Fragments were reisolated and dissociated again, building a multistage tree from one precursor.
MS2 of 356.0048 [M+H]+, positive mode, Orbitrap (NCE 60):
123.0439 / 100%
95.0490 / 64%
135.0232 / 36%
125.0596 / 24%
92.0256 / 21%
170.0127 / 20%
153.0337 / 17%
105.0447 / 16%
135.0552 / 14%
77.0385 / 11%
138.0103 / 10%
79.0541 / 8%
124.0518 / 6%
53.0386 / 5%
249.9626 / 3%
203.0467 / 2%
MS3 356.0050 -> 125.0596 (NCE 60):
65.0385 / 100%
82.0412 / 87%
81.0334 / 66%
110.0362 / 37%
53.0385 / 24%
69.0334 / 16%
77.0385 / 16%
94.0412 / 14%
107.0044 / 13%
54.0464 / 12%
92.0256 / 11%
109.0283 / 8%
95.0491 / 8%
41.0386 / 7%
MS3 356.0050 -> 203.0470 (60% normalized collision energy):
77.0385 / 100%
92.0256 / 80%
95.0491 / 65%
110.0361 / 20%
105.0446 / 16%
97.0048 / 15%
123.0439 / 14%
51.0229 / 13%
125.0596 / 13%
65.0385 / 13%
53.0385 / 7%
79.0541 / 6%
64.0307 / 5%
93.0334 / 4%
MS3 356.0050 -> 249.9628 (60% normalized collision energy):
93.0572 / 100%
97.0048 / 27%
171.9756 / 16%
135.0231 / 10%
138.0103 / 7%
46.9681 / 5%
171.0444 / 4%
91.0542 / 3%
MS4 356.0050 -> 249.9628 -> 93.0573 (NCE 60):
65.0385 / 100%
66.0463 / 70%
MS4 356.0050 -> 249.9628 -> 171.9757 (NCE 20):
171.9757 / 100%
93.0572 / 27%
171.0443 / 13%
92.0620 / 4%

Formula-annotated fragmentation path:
C14H16BrNO3P+ -(C7H7BrNOP)-> C7H9O2+
C14H16BrNO3P+ -(C7H6O)-> C7H10BrNO2P+ -(CH3BrO2P)-> C6H7N+
C14H16BrNO3P+ -(C7H6O)-> C7H10BrNO2P+ -(CH3O2P)-> C6H7BrN+
formula	C14H15BrNO3P
smiles	COc1ccc(OP(C)(=O)Nc2cccc(Br)c2)cc1
name	4-methoxyphenyl N-(3-bromophenyl)-P-methylphosphonamidoate
